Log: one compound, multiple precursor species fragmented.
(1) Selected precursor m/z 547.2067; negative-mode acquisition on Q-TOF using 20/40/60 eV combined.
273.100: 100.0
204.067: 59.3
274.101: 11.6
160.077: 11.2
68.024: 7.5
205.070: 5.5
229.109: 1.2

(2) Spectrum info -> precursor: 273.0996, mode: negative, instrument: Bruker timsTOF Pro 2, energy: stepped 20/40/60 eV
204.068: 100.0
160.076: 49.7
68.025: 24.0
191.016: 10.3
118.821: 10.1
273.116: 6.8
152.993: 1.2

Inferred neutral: 274.1070 from 547.2067 as [2M-H]-; 274.1069 from 273.0996 as [M-H]-
1. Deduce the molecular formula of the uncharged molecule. C13H14N4O3
2. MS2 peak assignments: from the [2M-H]- precursor, 273.100 C13H13N4O3-, 204.067 C11H10NO3-, 160.077 C10H10NO-, 68.024 C2H2N3-
3. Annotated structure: C(NC(=O)CCn1cncn1)c1cccc(C(=O)O)c1
